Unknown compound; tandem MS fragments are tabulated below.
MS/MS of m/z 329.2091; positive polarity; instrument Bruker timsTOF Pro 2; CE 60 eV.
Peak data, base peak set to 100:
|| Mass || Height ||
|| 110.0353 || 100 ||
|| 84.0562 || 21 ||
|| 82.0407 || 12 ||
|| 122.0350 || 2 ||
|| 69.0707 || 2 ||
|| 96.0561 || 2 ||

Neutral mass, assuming [M+H]+: 329.2091 - 1.0073 = 328.2018 Da.
Taking C17H24N6O from the 25 candidates at 10 ppm (+2.0 ppm error, RDBE 9).
Given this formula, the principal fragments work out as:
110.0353 C4H4N3O+, loss of C13H21N3
84.0562 C3H6N3+, loss of C14H19N3O
82.0407 C3H4N3+, loss of C14H21N3O
ID: CC(C1CC1)n1cc(NC(=O)Nc2cnn(C3CCCC3)c2)cn1  FORMULA: C17H24N6O
